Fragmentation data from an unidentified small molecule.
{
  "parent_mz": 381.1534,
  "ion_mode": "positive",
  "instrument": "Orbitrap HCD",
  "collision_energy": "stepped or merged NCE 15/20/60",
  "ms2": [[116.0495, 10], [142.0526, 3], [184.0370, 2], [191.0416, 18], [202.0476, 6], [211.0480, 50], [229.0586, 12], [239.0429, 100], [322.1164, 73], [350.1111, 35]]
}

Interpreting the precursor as [M+H]+ gives M = 381.1534 - 1.0073, i.e. 380.1461 Da.
Accurate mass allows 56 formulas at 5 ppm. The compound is C18H19F3N4O2 (+0.3 ppm, 10 rings plus double bonds).
How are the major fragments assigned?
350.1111 C17H15F3N3O2+, loss of methylamine (CH5N)
322.1164 C16H15F3N3O+, loss of C2H5NO
239.0429 C11H6F3N2O+, loss of C7H14N2O
211.0480 C10H6F3N2+, loss of C8H14N2O2
191.0416 C10H5F2N2+, loss of C8H15FN2O2
Substructures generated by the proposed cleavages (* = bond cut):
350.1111 *C(=O)C1(NC(=O)c2cccc(-n3nccc3C(F)(F)F)c2)CCCC1
322.1164 *C1(NC(=O)c2cccc(-n3nccc3C(F)(F)F)c2)CCCC1
239.0429 *C(=O)c1cccc(-n2nccc2C(F)(F)F)c1
211.0480 *c1cccc(-n2nccc2C(F)(F)F)c1
Everything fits CNC(=O)C1(NC(=O)c2cccc(-n3nccc3C(F)(F)F)c2)CCCC1, a C18H19F3N4O2 molecule.
